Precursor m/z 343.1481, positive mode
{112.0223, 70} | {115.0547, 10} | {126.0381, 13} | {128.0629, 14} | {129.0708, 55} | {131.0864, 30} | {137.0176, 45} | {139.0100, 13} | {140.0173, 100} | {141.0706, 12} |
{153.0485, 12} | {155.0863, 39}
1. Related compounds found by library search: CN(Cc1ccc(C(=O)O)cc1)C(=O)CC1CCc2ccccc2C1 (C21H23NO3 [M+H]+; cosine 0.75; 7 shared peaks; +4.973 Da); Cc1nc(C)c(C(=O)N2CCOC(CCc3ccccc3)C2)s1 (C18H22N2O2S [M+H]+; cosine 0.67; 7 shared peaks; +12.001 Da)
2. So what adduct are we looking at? [M+H]+
3. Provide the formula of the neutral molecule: C19H22N2O2S
4. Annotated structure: C(=O)(NCC1C2CCc3ccccc3C21)c1sc(COC)nc1C
5. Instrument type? Bruker timsTOF Pro 2
6. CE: 40 eV
7. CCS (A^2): 191.6
